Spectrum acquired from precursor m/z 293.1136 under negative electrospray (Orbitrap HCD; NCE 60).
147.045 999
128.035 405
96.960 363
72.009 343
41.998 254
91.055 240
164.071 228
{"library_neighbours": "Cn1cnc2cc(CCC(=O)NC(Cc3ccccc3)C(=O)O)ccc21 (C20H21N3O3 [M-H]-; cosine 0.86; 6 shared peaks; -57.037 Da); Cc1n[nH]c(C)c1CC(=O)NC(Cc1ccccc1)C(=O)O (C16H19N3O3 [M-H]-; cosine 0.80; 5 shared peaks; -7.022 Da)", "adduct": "[M-H]-", "formula": "C14H18N2O5", "diagnostic_ions": "41.998 = cyanate", "rdbe": "7", "np_class": "Amino acids and Peptides; Small peptides", "smiles": "c1cccc(CC(NC(=O)CCC(N)C(=O)O)C(=O)O)c1", "name": "H-gamma-glu-phe-oh"}
